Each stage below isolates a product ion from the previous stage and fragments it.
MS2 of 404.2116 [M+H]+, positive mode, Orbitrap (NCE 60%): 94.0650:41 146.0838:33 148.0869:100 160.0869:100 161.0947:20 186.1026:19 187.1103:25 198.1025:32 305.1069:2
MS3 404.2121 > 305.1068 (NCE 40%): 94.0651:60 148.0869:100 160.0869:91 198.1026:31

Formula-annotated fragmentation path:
C20H30N5O2S+ -(C6H13N)-> C14H17N4O2S+
Assigned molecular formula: C20H29N5O2S. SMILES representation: Cn1c(N2CC3CN(S(=O)(=O)N4CCCCCC4)CC3C2)nc2ccccc21.
